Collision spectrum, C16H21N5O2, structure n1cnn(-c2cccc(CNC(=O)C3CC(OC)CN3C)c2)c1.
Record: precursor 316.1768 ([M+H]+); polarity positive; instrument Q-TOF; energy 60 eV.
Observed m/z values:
77.0397|39
79.0302|100
81.0458|43
91.0549|12
94.0657|19
103.0555|16
104.0498|12
106.0661|13
107.0243|15
107.0597|12
108.0809|12
109.0764|26
119.0617|17
121.0762|18
133.0773|13
135.0925|19
CCS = 173.8
